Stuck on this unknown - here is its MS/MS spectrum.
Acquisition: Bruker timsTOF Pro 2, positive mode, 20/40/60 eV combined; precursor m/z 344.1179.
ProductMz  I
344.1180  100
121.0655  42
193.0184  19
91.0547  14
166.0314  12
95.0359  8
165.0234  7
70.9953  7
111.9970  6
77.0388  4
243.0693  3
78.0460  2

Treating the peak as [M+H]+ leaves a neutral of 344.1179 - 1.0073 = 343.1106 Da.
Formula: C16H17N5O2S, +1.0 ppm, RDBE 11 (one of 70 candidates at 10 ppm).
With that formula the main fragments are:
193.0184 C7H5N4OS+, loss of C9H13NO
165.0234 C6H5N4S+, loss of C10H13NO2
121.0655 C8H9O+, loss of C8H9N5OS
91.0547 C7H7+, loss of C9H11N5O2S; benzyl/tropylium
77.0388 C6H5+, loss of C10H13N5O2S; phenyl
Explained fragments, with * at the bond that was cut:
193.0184 *C(=O)c1sc(-c2nnc[nH]2)nc1C
165.0234 *c1sc(-c2nnc[nH]2)nc1C
121.0655 *Cc1cccc(OC)c1
91.0547 *Cc1cccc(*)c1
Solution: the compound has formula C16H17N5O2S and SMILES COc1cccc(CN(C)C(=O)c2sc(-c3nnc[nH]3)nc2C)c1.
